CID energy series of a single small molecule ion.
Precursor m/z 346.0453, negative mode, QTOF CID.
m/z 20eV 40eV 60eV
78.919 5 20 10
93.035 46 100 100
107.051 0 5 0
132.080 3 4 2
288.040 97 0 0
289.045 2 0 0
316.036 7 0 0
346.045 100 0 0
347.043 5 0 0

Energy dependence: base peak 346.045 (C17H17BrNO2-) at low CE -> 93.035 (C6H5O-) at high CE.
Adduct	[M-H]-
Fragments	288.040 C15H15BrN-; 93.035 C6H5O-; 78.919 Br-
Formula	C17H18BrNO2
Smiles	c1(C(CC)NC(=O)COc2ccccc2)ccc(Br)cc1
